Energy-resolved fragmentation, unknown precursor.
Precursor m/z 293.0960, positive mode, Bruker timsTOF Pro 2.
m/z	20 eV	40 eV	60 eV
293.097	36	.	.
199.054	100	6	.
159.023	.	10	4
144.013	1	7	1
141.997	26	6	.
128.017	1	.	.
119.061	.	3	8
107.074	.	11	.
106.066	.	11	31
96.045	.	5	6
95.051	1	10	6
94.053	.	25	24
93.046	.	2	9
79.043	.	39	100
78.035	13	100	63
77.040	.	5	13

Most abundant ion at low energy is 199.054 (C8H11N2O2S+); at high energy it is 79.043 (C5H5N+).
- Adduct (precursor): [M+H]+
- What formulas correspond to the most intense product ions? 199.054 C8H11N2O2S+, 141.997 C5H4NO2S+, 107.074 C7H9N+, 106.066 C7H8N+, 95.051 C6H7O+, 79.043 C5H5N+, 78.035 C5H4N+, 77.040 C6H5+
- Neutral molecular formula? C14H16N2O3S
- Putative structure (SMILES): CC(CNS(=O)(=O)c1cccnc1)Oc1ccccc1
